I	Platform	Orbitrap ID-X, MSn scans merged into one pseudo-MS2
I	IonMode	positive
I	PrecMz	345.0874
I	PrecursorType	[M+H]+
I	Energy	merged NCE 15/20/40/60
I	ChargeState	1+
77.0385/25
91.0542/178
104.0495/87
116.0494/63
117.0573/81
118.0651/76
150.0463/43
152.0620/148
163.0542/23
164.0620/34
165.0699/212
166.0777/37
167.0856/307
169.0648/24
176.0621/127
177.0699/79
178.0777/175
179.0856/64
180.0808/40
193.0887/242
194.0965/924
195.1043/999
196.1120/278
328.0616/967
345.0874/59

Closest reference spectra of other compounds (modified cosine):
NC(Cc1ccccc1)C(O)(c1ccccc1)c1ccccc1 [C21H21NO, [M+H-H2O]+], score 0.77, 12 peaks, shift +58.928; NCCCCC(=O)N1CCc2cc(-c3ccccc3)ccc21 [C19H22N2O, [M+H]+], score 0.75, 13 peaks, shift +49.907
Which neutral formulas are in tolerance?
C13H12N8O2S (-0.8 ppm), C15H15F3N2O2S (-1.5 ppm), C8H15F3N8S2 (-3.5 ppm), C15H12F4N2O3 (+5.0 ppm); 56 CHNOPSFCl formulas within 5 ppm
Which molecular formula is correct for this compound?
C15H15F3N2O2S
What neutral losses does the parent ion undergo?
H3N (ammonia) to 328.0616
Functional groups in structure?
primary amine; sulfonamide; benzene ring; trifluoromethyl
Deduced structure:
c1ccccc1C(NS(=O)(=O)C(F)(F)F)C(N)c1ccccc1
